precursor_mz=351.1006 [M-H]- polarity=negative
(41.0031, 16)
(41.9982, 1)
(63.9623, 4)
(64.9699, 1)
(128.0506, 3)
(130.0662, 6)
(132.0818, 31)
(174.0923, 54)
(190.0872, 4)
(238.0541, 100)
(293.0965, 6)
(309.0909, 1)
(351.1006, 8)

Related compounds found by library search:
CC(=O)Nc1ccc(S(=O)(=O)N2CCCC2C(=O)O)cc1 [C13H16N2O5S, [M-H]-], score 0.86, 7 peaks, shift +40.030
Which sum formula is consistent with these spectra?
C16H20N2O5S
Which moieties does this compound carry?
carboxylic acid, amide, sulfonamide, benzene ring
Connectivity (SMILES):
C=CCN(CC(=O)O)S(=O)(=O)c1ccc2c(c1)CCCN2C(C)=O
Instrument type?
Orbitrap ID-X, MSn scans merged into one pseudo-MS2
Collision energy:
merged NCE 20/30/40/60
